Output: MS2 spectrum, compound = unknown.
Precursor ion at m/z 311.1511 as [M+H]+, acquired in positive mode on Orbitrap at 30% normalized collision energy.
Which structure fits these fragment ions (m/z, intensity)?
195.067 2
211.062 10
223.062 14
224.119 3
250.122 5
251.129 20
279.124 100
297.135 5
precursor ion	C17H19N4O2+
fragments	297.135 C16H17N4O2+; 279.124 C16H15N4O+; 251.129 C15H15N4+; 223.062 C12H7N4O+; 211.062 C11H7N4O+
neutral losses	CH4O (methanol) to 279.124
formula	C17H18N4O2
groups	ester; methoxy; aniline nitrogen; nitrile; benzene ring; piperidine
smiles	COC(=O)C(C#N)c1nc2ccccc2nc1N1CCCCC1
